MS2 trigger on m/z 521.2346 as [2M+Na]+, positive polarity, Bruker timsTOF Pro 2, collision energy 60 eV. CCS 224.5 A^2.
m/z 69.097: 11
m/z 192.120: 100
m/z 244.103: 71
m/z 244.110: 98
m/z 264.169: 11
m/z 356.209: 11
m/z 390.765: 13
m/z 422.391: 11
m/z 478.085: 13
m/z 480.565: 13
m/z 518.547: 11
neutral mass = 249.1226
formula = C11H15N5O2
